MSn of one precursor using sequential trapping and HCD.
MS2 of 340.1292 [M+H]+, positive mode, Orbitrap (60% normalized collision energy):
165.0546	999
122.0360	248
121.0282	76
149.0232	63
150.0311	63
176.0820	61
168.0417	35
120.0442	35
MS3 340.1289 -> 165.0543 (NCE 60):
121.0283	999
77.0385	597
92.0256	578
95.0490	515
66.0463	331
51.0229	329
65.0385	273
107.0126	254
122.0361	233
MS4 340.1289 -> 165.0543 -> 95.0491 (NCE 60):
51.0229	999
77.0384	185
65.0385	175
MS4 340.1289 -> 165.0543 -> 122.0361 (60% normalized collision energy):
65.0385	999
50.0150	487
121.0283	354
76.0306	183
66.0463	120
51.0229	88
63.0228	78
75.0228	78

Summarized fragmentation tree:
C18H18N3O4+ -(C9H9N3O)-> C9H9O3+ -(C3H2O2)-> C6H7O+
C18H18N3O4+ -(C9H9N3O)-> C9H9O3+ -(C2H3O)-> C7H6O2+
- Empirical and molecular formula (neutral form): C18H17N3O4
- Compound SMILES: COc1cccc(C(=O)Nc2ccc(-c3nnc(C)o3)cc2)c1OC
